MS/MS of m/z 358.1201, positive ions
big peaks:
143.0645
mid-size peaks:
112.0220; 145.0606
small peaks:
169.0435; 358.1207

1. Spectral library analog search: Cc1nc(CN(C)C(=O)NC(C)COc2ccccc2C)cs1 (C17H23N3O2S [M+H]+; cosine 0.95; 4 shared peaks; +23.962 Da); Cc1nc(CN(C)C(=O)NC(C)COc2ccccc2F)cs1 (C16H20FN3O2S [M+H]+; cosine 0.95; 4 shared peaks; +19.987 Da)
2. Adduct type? [M+H]+
3. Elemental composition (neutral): C16H18F3N3OS
4. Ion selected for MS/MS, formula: C16H19F3N3OS+
5. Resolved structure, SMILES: Cc1nc(CN(C)C(=O)NC(C)c2cccc(C(F)(F)F)c2)cs1
6. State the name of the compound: 3-methyl-3-[(2-methyl-1,3-thiazol-4-yl)methyl]-1-{1-[3-(trifluoromethyl)phenyl]ethyl}urea
7. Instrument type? Bruker timsTOF Pro 2
8. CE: 20 eV
9. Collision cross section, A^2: 173.5
